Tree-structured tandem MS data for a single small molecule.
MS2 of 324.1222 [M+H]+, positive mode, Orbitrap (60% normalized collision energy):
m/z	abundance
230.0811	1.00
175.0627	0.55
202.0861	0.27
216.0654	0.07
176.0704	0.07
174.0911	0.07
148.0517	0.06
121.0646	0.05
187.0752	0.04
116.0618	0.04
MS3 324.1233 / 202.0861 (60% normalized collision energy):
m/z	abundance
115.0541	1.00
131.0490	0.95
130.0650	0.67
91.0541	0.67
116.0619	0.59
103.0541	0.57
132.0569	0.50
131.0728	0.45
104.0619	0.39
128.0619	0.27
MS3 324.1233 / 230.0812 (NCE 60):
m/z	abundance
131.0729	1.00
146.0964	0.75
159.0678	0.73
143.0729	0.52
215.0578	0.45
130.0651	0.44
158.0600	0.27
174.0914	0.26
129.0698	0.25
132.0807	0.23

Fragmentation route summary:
C19H18NO4+, minus C7H6O2 gives C12H12NO2+
C19H18NO4+, minus C6H6O gives C13H12NO3+
formula: C19H17NO4
smiles: Cc1cc(=O)oc2cc(NC(=O)C(C)Oc3ccccc3)ccc12
